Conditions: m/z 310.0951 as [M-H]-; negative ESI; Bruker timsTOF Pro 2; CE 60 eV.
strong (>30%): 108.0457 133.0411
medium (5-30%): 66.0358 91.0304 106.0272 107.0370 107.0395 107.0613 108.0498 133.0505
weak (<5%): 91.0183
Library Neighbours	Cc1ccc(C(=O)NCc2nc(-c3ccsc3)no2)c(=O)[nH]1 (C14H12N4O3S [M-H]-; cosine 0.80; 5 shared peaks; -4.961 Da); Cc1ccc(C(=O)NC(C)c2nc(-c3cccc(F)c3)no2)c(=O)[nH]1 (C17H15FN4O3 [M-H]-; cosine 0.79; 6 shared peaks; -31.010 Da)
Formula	C15H13N5O3
Fragments	133.0411 C7H5N2O-; 108.0457 C6H6NO-; 66.0358 C4H4N-
Smiles	Cc1ccc(C(=O)NCc2nc(-c3cccnc3)no2)c(=O)[nH]1
